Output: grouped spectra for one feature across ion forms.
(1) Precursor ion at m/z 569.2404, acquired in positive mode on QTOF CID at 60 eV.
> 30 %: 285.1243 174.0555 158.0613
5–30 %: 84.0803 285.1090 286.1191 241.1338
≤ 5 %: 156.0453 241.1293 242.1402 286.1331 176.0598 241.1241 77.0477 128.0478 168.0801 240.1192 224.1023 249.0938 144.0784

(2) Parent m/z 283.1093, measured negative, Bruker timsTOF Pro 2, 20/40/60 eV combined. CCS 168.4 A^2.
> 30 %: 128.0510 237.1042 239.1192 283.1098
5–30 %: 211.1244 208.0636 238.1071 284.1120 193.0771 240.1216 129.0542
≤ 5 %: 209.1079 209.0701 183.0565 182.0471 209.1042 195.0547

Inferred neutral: 284.1166 from 569.2404 as [2M+H]+; 284.1166 from 283.1093 as [M-H]-
{"formula": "C16H16N2O3", "fragments": "from the [2M+H]+ precursor, 285.1243 C16H17N2O3+, 241.1338 C15H17N2O+, 158.0613 C10H8NO+, 156.0453 C10H6NO+, 84.0803 C5H10N+", "smiles": "O=C(c1cccc2ccncc12)N1CCCCC1C(=O)O"}
